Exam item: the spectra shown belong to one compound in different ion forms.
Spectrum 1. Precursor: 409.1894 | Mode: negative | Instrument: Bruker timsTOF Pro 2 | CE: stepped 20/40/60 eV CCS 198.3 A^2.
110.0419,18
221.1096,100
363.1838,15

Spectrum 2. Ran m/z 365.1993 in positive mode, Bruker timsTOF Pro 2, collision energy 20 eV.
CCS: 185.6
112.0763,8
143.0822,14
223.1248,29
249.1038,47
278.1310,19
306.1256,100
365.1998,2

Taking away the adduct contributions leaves 364.1912 from 409.1894 as [M+HCOO]-, 364.1920 from 365.1993 as [M+H]+.
Formula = C18H25FN4O3
Fragments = from the [M+H]+ precursor, 306.1256 C15H17FN3O3+, 278.1310 C14H17FN3O2+, 249.1038 C13H14FN2O2+, 223.1248 C12H16FN2O+, 143.0822 C6H11N2O2+
Smiles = CCN(C)C(=O)CNC(=O)N1CCC(C(=O)Nc2ccc(F)cc2)CC1
